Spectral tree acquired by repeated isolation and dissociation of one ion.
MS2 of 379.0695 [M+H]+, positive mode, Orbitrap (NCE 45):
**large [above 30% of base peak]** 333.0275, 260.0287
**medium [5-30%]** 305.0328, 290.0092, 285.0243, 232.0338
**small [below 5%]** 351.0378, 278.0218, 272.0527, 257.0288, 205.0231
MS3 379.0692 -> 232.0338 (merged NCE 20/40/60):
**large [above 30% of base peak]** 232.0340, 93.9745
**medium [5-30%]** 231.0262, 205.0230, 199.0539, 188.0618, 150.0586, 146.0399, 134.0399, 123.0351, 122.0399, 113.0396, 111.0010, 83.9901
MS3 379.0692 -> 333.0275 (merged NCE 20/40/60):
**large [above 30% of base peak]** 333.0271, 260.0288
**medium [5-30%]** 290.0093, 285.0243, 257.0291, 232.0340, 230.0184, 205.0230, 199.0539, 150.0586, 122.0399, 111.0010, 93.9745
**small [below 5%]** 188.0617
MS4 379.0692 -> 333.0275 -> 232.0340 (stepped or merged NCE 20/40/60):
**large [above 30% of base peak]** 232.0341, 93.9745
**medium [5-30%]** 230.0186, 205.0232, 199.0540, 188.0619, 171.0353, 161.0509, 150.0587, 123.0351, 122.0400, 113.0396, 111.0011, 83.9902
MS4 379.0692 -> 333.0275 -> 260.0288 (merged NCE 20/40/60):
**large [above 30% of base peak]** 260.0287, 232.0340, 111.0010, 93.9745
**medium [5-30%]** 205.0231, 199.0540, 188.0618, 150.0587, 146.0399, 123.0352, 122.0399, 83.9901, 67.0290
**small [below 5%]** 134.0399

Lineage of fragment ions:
C16H16FN4O2S2+ -(C2H6O)-> C14H10FN4OS2+
formula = C16H15FN4O2S2
smiles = CCOC(=O)c1sc2nc(SC)nc(Nc3ccc(F)cc3)c2c1N
